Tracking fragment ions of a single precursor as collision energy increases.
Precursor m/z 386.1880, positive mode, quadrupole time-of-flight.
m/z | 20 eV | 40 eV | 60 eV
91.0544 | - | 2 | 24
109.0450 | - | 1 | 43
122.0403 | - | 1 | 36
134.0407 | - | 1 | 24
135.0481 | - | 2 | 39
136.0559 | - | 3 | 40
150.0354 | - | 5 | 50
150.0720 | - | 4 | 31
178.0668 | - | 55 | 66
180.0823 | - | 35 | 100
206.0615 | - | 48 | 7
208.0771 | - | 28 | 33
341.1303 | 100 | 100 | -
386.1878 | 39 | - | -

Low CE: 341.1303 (C19H18FN2O3+) most intense. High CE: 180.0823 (C10H11FNO+) most intense.
Precursor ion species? [M+H]+. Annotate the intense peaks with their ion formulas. 341.1303 C19H18FN2O3+, 208.0771 C11H11FNO2+, 206.0615 C11H9FNO2+, 180.0823 C10H11FNO+, 178.0668 C10H9FNO+, 150.0720 C9H9FN+, 150.0354 C8H5FNO+, 136.0559 C8H7FN+. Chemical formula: C21H24FN3O3. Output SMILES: CCNC(=O)c1ccc(C)c(NC(=O)c2cc(F)cc(N3CCOCC3)c2)c1. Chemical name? N-[5-(ethylcarbamoyl)-2-methylphenyl]-3-fluoro-5-(morpholin-4-yl)benzamide.
